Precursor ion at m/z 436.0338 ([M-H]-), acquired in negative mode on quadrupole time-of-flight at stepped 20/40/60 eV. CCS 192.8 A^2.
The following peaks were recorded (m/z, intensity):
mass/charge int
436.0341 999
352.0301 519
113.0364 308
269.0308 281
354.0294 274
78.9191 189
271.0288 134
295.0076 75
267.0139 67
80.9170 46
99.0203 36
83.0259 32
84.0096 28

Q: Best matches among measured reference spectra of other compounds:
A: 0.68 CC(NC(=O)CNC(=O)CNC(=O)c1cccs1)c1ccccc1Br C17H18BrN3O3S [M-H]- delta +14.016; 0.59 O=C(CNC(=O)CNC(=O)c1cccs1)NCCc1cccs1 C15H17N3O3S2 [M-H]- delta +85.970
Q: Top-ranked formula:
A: C18H20BrN3O3S
Q: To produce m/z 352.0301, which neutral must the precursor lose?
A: C4H4S
Q: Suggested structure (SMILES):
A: CCC(NC(=O)CNC(=O)CNC(=O)c1cccs1)c1ccc(Br)cc1
